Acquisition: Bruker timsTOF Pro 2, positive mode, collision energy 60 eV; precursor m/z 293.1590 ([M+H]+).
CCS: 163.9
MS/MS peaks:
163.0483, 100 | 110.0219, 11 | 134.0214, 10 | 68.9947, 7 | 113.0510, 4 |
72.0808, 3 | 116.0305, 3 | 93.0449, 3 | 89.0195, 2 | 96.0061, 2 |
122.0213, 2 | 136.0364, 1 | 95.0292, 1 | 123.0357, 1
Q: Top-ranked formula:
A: C12H19F3N4O
Q: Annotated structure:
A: C(=O)(C(N)CCC)N(C)Cc1cn(C)nc1C(F)(F)F
